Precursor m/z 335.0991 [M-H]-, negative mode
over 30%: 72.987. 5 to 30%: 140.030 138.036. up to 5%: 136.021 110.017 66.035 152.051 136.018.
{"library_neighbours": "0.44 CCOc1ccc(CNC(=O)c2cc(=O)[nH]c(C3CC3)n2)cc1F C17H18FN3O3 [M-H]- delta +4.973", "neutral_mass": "336.1056", "formula": "C15H17FN4O2S", "precursor_ion": "C15H16FN4O2S-", "smiles": "COc1ccc(C(C)NC(=O)Nc2nnc(C3CC3)s2)cc1F", "instrument": "Bruker timsTOF Pro 2", "collision_energy": "60 eV", "ccs": "187.8"}
